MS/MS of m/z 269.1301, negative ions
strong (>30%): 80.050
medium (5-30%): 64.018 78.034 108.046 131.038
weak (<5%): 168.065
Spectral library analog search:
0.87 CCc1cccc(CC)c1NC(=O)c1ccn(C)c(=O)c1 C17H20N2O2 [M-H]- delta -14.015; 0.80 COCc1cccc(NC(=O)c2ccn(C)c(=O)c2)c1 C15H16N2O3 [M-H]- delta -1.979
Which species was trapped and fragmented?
[M-H]-
Candidate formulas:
C8H20ClFN6O (+1.0 ppm), C10H24Cl2N4 (-1.6 ppm), C16H18N2O2 (+2.0 ppm), C8H22N4O4S (+4.4 ppm); 19 CHNOPSFCl formulas within 10 ppm
Neutral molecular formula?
C16H18N2O2
MS2 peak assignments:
108.046 C6H6NO-; 80.050 C5H6N-; 78.034 C5H4N-
Identify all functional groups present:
amide, benzene ring, pyridine
Tentative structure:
C(=O)(Nc1ccccc1CCC)c1ccn(C)c(=O)c1
Instrument:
Bruker timsTOF Pro 2
Collision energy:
60 eV
Collision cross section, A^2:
167.7
